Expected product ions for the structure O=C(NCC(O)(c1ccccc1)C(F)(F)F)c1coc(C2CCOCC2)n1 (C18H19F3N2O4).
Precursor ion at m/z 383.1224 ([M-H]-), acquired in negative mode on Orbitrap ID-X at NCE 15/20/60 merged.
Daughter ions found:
peakList = [(41.998, 5), (67.030, 6), (68.995, 7), (109.004, 4), (144.045, 3), (152.071, 4), (207.077, 4), (313.119, 100)]
